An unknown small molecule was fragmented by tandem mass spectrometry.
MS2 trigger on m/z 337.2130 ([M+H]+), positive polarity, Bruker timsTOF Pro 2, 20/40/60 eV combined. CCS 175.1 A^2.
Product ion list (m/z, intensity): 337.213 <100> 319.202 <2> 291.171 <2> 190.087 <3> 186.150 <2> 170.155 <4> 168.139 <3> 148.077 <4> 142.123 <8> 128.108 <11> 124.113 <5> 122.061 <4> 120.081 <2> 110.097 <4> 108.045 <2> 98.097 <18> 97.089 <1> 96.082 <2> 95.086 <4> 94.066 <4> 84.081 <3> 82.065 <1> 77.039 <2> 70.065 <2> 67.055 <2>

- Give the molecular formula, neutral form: C18H28N2O4
- Deduced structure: CC(=O)Nc1ccc(OCC(O)CN2CCCCC2CCO)cc1
